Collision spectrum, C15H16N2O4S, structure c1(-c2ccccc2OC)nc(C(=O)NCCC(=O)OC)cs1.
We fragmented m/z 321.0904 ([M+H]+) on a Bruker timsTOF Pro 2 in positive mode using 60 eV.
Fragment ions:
strong (>30%): 91.0549 104.0504 116.0503 119.0500 133.0528 137.0063 146.0604 175.0093 190.0327 203.0035
medium (5-30%): 77.0390 218.0274
Collision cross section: 173.5
